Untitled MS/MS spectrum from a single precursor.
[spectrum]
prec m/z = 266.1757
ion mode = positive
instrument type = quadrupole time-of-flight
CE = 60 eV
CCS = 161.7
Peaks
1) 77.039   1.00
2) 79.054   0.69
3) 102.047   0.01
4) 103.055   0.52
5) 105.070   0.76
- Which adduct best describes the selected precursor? [M+H]+
- Proposed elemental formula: C15H23NO3
- Which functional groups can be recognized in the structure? alcohol; methoxy; tertiary amine; benzene ring; pyrrolidine
- Annotated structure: COCc1cccc(CN2CC(OC)CC2CO)c1
- Name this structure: [(2S,4S)-4-methoxy-1-{[3-(methoxymethyl)phenyl]methyl}pyrrolidin-2-yl]methanol
